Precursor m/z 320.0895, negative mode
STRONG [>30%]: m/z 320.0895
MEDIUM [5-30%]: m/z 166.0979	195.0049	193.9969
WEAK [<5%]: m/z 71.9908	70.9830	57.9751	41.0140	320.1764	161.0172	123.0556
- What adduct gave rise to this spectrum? [M-H]-
- Based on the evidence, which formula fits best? C15H19N3OS2
- MS2 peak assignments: 195.0049 C8H7N2S2-; 193.9969 C8H6N2S2-
- Output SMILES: Cc1ccc(-c2csc(NC(=O)CCC3CCNC3)n2)s1
- Identify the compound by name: N-[4-(5-methylthiophen-2-yl)-1,3-thiazol-2-yl]-3-(pyrrolidin-3-yl)propanamide
- Instrument: Orbitrap ID-X
- Collision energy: NCE 20/45/60 merged
